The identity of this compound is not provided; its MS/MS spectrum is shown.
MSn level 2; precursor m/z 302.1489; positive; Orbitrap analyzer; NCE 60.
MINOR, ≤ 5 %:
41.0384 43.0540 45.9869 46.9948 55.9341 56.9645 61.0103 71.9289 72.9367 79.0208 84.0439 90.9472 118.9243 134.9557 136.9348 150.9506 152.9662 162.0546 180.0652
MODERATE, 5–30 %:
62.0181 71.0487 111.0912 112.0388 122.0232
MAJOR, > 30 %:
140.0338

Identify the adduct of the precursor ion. [M+H]+. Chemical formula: C16H19N3O3. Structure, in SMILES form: N#CC1CCN(C(=O)c2cccnc2OC2CCOC2)CC1. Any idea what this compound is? 1-[2-(oxolan-3-yloxy)pyridine-3-carbonyl]piperidine-4-carbonitrile.
